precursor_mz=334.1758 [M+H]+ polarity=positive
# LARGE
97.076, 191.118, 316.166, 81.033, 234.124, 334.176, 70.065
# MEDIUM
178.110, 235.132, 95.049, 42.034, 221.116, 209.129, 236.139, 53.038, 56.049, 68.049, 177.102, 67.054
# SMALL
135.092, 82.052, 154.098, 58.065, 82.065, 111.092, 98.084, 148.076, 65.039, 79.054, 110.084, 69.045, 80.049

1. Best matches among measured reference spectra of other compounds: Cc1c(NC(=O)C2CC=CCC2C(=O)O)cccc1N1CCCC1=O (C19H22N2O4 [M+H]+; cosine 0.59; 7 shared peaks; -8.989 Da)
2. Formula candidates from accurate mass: C17H23N3O4 (-1.0 ppm), C11H24N7O3P (+2.1 ppm), C12H23F4N3O3 (+2.9 ppm), C12H26F3N3O2S (-3.8 ppm); 18 CHNOPSFCl formulas within 5 ppm
3. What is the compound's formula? C17H23N3O4
4. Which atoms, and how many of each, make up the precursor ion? C17H24N3O4+
5. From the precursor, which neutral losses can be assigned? H2O (water) to 316.166
6. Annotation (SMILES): O=C(CN1CCN(CC(O)c2ccco2)CC1)NCc1ccco1
7. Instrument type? Orbitrap ID-X, MSn scans merged into one pseudo-MS2
8. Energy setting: merged NCE 20/30/40/60
